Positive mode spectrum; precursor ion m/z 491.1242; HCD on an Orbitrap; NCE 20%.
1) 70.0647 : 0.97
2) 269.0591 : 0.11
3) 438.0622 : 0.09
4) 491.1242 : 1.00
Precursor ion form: [M+H]+. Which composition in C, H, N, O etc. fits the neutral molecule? C24H21F3N2O4S. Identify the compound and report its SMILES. S(=O)(=O)(c1ccc(=O)n(CC(=O)c2ccc(-c3cccc(C(F)(F)F)c3)cc2)c1)N1CCCC1. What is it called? TBOPP.
